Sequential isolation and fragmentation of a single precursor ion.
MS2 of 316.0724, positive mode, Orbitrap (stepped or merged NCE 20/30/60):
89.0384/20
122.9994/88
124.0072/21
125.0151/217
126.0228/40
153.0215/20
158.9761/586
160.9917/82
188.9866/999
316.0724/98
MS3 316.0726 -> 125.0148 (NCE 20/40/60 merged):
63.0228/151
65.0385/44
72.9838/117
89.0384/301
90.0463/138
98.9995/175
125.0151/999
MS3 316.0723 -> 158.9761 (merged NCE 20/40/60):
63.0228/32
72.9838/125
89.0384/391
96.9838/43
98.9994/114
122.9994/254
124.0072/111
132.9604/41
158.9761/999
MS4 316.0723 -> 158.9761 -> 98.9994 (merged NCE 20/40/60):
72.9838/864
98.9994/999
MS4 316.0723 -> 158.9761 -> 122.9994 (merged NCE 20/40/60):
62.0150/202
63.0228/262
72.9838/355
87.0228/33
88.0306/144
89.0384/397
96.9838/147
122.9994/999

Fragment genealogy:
C12H16Cl2N5O+ -(C5H10ClN5O)-> C7H6Cl+
C12H16Cl2N5O+ -(C5H11N5O)-> C7H5Cl2+ -(C2HCl)-> C5H4Cl+
C12H16Cl2N5O+ -(C5H11N5O)-> C7H5Cl2+ -(ClH)-> C7H4Cl+
Adduct	[M+H]+
Formula	C12H15Cl2N5O
Smiles	CCCn1nnc(NCc2cc(Cl)cc(Cl)c2OC)n1
Name	N-(3,5-dichloro-2-methoxybenzyl)-2-propyl-2H-tetrazol-5-amine
